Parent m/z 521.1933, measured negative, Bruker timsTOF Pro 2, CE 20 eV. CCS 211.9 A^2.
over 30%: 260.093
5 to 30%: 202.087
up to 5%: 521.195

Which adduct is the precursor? [2M-H]-
State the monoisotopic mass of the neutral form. 261.1001
Formula: C14H15NO4
Label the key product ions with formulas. 260.093 C14H14NO4-; 202.087 C12H12NO2-
Rings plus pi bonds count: 8
Inferred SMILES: O=C(O)COc1cccc(NC(=O)C2CC=CC2)c1
Which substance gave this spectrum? 2-[3-(cyclopent-3-ene-1-amido)phenoxy]acetic acid
